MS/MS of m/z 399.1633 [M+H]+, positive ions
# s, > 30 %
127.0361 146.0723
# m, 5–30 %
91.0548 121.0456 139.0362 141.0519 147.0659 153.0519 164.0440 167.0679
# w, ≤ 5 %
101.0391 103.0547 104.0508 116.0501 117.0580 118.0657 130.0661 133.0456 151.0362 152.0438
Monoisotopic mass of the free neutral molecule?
398.1554
Top-ranked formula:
C21H20F2N4O2
Structural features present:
amide; benzene ring; aryl fluoride
Which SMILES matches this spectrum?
Fc1cc(F)ccc1C1(NC(=O)Cn2cc(-c3ccccc3)nn2)CCOCC1
MS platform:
Bruker timsTOF Pro 2
CE:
60 eV
CCS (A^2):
197.4
